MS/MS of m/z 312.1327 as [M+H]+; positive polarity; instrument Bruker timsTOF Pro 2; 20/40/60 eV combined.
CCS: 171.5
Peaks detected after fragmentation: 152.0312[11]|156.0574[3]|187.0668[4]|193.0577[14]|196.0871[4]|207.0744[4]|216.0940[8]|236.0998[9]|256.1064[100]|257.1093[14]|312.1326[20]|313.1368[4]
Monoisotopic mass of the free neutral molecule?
311.1245
Precursor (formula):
C15H17F3N3O+
Label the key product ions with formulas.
256.1064 C12H13F3N3+, 236.0998 C12H12F2N3+, 196.0871 C12H10N3+, 193.0577 C10H7F2N2+, 187.0668 C11H8FN2+
What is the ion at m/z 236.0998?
C12H12F2N3+
Seeing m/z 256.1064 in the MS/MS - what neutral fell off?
C3H4O
What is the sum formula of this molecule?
C15H16F3N3O
Sum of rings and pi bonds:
8
Groups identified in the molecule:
amide, aniline nitrogen, nitrile, benzene ring, piperazine, trifluoromethyl
What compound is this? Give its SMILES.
CCC(=O)N1CCN(c2ccc(C#N)cc2C(F)(F)F)CC1
